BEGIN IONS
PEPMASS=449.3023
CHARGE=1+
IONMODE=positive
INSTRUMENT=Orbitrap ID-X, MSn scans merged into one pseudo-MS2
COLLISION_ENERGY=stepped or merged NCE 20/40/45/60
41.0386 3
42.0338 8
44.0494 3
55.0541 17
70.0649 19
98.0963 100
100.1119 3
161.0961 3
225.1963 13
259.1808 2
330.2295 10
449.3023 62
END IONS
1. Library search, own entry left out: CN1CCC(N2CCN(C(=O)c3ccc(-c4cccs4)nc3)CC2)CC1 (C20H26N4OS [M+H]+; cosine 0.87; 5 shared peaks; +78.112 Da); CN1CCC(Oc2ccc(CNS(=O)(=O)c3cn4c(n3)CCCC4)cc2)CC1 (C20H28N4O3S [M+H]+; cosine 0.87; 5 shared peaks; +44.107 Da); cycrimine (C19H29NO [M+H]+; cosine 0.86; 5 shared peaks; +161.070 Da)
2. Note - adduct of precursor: [M+H]+
3. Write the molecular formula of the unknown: C26H36N6O
4. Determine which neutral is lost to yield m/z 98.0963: C20H25N5O
5. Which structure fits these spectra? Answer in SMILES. N1(C2CCN(C)CC2)CCN(C(=O)c2ccnc(N3CCNC(c4ccccc4)C3)c2)CC1
6. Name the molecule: 1-{4-[4-(1-METHYLPIPERIDIN-4-YL)PIPERAZINE-1-CARBONYL]PYRIDIN-2-YL}-3-PHENYLPIPERAZINE
